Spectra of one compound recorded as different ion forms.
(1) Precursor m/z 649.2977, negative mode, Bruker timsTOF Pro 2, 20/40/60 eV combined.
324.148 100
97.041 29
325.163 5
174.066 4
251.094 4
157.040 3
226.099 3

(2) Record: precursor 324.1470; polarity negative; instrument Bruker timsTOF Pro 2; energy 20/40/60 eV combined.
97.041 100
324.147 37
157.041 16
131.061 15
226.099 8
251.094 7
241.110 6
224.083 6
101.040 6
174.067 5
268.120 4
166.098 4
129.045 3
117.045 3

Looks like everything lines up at 325.1525 from 649.2977 as [2M-H]-; 325.1543 from 324.1470 as [M-H]- neutral.
formula	C17H19N5O2
fragments	from the [2M-H]- precursor, 324.148 C17H18N5O2-; 174.066 C9H8N3O-; 157.040 C9H5N2O-; 97.041 C4H5N2O-
smiles	CCc1nc(C2CCCN2C(=O)Cc2n[nH]c3ccccc23)no1
